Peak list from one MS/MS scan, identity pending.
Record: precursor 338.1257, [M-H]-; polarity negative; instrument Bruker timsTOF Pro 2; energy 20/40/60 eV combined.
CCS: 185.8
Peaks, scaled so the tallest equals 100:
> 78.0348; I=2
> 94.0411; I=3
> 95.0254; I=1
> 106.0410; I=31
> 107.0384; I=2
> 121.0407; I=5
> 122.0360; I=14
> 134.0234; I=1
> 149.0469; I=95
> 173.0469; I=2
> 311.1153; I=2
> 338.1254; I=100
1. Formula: C17H17N5O3
2. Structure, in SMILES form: COc1ccc(N2CC(Nc3ncnc4onc(C)c34)CC2=O)cc1
